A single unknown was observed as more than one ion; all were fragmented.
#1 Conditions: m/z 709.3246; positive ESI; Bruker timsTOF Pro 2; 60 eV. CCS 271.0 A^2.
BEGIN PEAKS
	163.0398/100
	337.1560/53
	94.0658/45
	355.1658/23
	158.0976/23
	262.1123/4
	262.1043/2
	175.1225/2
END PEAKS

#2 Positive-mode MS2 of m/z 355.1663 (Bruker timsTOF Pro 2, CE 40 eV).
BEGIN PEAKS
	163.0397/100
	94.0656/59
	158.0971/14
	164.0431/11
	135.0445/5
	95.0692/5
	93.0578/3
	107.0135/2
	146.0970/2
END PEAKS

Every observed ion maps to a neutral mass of 354.1587 from 709.3246 as [2M+H]+; 354.1590 from 355.1663 as [M+H]+.
Neutral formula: C20H22N2O4. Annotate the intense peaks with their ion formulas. from the [2M+H]+ precursor, 355.1658 C20H23N2O4+; 337.1560 C20H21N2O3+; 163.0398 C9H7O3+; 158.0976 C11H12N+; 94.0658 C6H8N+. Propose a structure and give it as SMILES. O=C(c1ccc2c(c1)OCCO2)N1CCC(O)(Cc2ccncc2)CC1.
